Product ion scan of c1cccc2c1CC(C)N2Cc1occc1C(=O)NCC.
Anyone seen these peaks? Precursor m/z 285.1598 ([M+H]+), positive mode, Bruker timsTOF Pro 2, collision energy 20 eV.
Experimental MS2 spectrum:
tall [over 30%]:
152.0717 [C8H10NO2+] 240.1026 [C15H14NO2+] 285.1602 [C17H21N2O2+]
medium [5 to 30%]:
109.0292 [C6H5O2+] 132.0816 [C9H10N+] 133.0894 [C9H11N+] 146.0974 [C10H12N+]
short [up to 5%]:
118.0662 [C8H8N+]
